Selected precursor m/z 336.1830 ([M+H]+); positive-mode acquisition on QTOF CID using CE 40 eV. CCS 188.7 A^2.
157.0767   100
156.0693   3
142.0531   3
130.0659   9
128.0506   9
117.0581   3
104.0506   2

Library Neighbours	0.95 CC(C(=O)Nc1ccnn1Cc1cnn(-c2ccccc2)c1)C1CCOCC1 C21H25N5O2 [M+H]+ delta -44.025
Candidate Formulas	C16H30FNOS2 (+1.3 ppm), C13H26ClF4N3 (+1.7 ppm), C19H21N5O (+3.3 ppm), C11H25N7O3S (+5.3 ppm); 25 CHNOPSFCl formulas within 10 ppm
Formula	C19H21N5O
Fragments	157.0767 C10H9N2+; 130.0659 C9H8N+; 128.0506 C9H6N+; 117.0581 C8H7N+
Groups	benzene ring; pyridine; morpholine; pyrazole
Smiles	c1ccc(-n2cc(CNc3cccnc3N3CCOCC3)cn2)cc1
